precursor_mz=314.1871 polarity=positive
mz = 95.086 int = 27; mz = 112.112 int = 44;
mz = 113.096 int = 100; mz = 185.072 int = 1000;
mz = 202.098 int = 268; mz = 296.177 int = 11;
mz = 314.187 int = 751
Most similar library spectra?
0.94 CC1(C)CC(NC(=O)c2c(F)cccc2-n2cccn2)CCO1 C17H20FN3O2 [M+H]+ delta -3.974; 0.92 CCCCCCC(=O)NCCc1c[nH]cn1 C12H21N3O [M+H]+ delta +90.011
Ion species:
[M+H]+
Monoisotopic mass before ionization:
313.1790
Predicted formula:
C18H23N3O2
Propose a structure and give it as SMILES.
Cc1cc(C(=O)NCC2(C)CCCCO2)ccc1-n1cccn1
Instrument:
Bruker timsTOF Pro 2
Energy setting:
20 eV
CCS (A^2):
180.9
